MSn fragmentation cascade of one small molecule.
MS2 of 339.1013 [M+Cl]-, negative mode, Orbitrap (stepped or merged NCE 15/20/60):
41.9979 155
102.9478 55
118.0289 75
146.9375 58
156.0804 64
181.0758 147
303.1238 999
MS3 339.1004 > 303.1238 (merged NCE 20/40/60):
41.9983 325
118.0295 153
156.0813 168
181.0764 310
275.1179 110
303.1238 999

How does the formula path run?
C18H16ClN4O- -(ClH)-> C18H15N4O-
formula	C18H16N4O
smiles	Cc1ccc2nc(C)c(C(=O)NN=Cc3cccnc3)cc2c1
name	2,6-dimethyl-N'-(3-pyridinylmethylene)-3-quinolinecarbohydrazide
